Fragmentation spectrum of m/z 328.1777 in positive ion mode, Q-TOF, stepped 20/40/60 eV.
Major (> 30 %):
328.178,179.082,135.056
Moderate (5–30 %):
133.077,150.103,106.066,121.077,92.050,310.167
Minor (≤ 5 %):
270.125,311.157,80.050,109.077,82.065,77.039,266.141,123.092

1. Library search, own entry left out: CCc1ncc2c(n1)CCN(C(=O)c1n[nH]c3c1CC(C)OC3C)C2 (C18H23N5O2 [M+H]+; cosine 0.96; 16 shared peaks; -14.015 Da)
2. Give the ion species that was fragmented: [M+H]+
3. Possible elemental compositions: C17H21N5O2 (+2.7 ppm), C14H25ClF3N3 (+4.6 ppm), C16H25NO6 (+6.8 ppm); 30 CHNOPSFCl formulas within 10 ppm
4. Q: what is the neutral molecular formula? C17H21N5O2
5. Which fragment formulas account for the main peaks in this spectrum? 179.082 C9H11N2O2+, 150.103 C8H12N3+, 135.056 C7H7N2O+, 133.077 C8H9N2+, 106.066 C7H8N+
6. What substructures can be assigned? amide, pyrazole, pyrimidine
7. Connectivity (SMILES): Cc1ncc2c(n1)CCN(C(=O)c1n[nH]c3c1CC(C)OC3C)C2
